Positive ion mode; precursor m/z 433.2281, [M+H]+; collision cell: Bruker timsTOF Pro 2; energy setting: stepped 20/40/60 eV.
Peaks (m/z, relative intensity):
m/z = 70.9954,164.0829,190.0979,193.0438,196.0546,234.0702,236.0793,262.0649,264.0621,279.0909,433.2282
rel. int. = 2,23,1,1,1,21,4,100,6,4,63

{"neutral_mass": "432.2195", "precursor_ion": "C22H33N4O3S+", "fragments": "279.0909 C12H15N4O2S+, 234.0702 C11H12N3OS+", "formula": "C22H32N4O3S", "rdbe": "9", "groups": "amide; thiazole", "smiles": "Cc1nc(-c2c(C)c(C)nn(C)c2=O)sc1C(=O)NCC1CCCOC1C(C)(C)C"}
